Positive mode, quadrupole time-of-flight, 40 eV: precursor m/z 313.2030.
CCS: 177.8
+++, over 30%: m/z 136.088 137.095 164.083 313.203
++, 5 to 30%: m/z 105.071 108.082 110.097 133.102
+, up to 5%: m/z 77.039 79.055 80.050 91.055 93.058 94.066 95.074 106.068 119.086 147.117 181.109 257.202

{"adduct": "[M+H]+", "formula": "C18H24N4O", "smiles": "CCc1ccc(CCNC(=O)C2CCCc3nnn(C)c32)cc1"}
